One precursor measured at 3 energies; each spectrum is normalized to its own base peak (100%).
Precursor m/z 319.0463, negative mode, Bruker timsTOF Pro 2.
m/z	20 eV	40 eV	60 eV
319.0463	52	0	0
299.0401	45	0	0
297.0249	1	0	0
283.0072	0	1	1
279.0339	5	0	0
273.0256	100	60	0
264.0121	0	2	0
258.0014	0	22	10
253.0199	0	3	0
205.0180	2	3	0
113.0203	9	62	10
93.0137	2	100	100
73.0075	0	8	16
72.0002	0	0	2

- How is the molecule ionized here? [M-H]-
- Elemental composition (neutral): C14H10F2N4OS
- What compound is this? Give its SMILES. Cn1nc(-c2cccs2)nc1NC(=O)c1ccc(F)cc1F
- Molecule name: 2,4-difluoro-N-[1-methyl-3-(thiophen-2-yl)-1H-1,2,4-triazol-5-yl]benzamide
